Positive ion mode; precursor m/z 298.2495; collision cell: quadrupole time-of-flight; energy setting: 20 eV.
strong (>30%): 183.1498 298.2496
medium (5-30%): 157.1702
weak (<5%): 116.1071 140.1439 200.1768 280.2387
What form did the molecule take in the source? [M+H]+. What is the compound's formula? C16H31N3O2. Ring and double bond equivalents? 3. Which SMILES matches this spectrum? CCN1CCC(CCNC(=O)NC2(CO)CCCC2)CC1. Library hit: 1-[2-(1-ethylpiperidin-4-yl)ethyl]-3-[1-(hydroxymethyl)cyclopentyl]urea.
